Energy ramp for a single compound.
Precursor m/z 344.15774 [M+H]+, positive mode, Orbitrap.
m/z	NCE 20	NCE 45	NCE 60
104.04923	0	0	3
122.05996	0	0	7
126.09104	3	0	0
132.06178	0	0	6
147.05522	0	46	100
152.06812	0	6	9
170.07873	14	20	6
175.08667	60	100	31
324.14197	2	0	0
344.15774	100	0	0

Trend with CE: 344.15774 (C16H21F3N3O2+) dominant early, 147.05522 (C8H7N2O+) dominant late.
1. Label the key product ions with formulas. 175.08667 C10H11N2O+, 170.07873 C6H11F3NO+, 147.05522 C8H7N2O+
2. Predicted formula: C16H20F3N3O2
3. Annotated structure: O=C(Nc1ccc(C2CCC2)cn1)N1CCC(O)(C(F)(F)F)CC1
4. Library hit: N-(5-cyclobutylpyridin-2-yl)-4-hydroxy-4-(trifluoromethyl)piperidine-1-carboxamide
